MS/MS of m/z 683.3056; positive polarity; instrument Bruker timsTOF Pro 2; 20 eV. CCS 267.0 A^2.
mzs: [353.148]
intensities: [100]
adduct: [2M+Na]+
neutral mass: 330.1580
formula: C18H22N2O4
fragments: 353.148 C18H22N2NaO4+
